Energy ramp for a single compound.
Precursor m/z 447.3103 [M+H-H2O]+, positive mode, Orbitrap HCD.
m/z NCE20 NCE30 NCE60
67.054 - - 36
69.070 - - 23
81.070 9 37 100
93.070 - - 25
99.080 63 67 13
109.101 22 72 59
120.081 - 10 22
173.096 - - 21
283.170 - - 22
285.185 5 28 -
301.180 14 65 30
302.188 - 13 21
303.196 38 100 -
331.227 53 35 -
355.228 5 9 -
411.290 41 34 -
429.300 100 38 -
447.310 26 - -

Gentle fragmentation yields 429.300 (C27H41O4+) as the main ion, while stronger fragmentation makes 81.070 (C6H9+) the main ion.
- MolecularFormula: C27H44O6
- Predicted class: Steroids and steroid derivatives / Bile acids, alcohols and derivatives
- Suggested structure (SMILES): CC(C(O)CCC(C)(C)O)C1CCC2(O)C3=CC(=O)C4CC(O)C(O)CC4(C)C3CCC12C
